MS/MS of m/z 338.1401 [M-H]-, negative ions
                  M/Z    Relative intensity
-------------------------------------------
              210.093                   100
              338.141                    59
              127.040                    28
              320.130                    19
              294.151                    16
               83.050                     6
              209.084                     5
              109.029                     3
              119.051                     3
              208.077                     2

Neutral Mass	339.1471
Candidate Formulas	C20H21NO4 (+0.9 ppm), C18H26FNS2 (-5.0 ppm), C18H20F3NO2 (+8.1 ppm), C8H18F5N7O2 (+9.3 ppm); 47 CHNOPSFCl formulas within 10 ppm
Formula	C20H21NO4
Smiles	CC(C)(CC(=O)Nc1cccc(-c2ccc3c(c2)CCO3)c1)C(=O)O
Instrument	Bruker timsTOF Pro 2
Collision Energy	20/40/60 eV combined
Ccs	193.2
